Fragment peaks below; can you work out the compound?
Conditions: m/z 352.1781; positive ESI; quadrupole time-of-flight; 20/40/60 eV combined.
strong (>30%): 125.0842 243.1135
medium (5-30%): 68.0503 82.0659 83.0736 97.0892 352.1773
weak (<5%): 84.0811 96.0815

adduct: [M+H]+
precursor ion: C19H22N5O2+
formula: C19H21N5O2
smiles: N#Cc1ccccc1OCC(=O)N1CCCC1Cn1cc(C2CC2)nn1
